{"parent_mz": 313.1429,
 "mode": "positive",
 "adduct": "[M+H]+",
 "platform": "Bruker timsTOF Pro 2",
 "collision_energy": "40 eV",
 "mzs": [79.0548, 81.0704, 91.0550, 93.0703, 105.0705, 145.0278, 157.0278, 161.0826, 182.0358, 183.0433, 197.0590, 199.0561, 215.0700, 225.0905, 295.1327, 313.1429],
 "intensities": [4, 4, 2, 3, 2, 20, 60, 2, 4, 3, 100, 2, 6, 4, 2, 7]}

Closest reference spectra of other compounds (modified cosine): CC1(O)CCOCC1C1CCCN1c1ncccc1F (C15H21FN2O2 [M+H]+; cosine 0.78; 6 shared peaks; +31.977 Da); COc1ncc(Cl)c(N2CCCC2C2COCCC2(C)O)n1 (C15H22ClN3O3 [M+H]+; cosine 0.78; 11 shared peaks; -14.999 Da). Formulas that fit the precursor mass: C14H21ClN4O2 (+1.0 ppm), C13H25ClO6 (+5.3 ppm), C12H25O7P (+5.9 ppm), C17H17FN4O (-9.7 ppm), C11H25ClN4O2S (-9.8 ppm); 42 CHNOPSFCl formulas within 10 ppm. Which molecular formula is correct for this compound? C14H21ClN4O2. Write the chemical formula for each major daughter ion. 225.0905 C10H14ClN4+; 215.0700 C8H12ClN4O+; 197.0590 C8H10ClN4+; 157.0278 C5H6ClN4+; 145.0278 C4H6ClN4+. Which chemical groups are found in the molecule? alcohol; pyrrolidine; pyrimidine; aryl chloride. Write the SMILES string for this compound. CC1(O)CCOCC1C1CCCN1c1ncnc(N)c1Cl.
